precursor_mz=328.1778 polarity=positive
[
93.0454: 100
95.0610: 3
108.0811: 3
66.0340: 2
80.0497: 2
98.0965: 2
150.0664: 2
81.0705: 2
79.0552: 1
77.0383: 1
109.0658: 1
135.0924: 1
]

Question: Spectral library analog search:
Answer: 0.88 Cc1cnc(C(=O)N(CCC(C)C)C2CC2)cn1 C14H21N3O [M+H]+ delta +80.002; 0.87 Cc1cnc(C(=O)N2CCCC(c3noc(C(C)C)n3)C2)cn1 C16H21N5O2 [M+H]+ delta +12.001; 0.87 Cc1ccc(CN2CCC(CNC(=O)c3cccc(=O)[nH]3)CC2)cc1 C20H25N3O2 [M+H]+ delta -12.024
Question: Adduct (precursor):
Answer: [M+H]+
Question: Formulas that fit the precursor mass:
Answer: C16H26ClN3O2 (-2.5 ppm), C17H21N5O2 (+3.1 ppm), C14H25ClF3N3 (+4.9 ppm), C9H25N7O4S (+5.0 ppm), C12H19F2N9 (-8.0 ppm); 29 CHNOPSFCl formulas within 10 ppm
Question: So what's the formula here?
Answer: C17H21N5O2
Question: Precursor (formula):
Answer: C17H22N5O2+
Question: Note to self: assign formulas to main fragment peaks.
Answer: 95.0610 C5H7N2+; 93.0454 C5H5N2+
Question: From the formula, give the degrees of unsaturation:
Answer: 10
Question: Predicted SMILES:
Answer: o1c(CC)nnc1C12CCCC1CN(C(=O)c1nccnc1C)C2
Question: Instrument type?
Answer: Bruker timsTOF Pro 2
Question: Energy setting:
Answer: 60 eV
Question: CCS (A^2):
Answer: 175.2
